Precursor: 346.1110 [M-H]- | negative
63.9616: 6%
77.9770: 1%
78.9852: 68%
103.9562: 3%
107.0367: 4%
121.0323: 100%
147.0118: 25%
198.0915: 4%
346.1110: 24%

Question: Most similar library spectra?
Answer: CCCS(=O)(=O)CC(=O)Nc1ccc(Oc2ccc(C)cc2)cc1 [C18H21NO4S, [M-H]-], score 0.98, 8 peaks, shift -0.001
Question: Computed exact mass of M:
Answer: 347.1191
Question: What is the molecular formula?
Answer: C18H21NO4S
Question: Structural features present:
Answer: amide; sulfone; benzene ring
Question: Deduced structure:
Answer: Cc1cccc(Oc2ccc(NC(=O)CS(=O)(=O)C(C)C)cc2)c1
Question: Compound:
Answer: N-[4-(3-methylphenoxy)phenyl]-2-(propane-2-sulfonyl)acetamide
Question: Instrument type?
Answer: Bruker timsTOF Pro 2
Question: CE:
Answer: 20/40/60 eV combined
Question: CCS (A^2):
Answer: 208.4
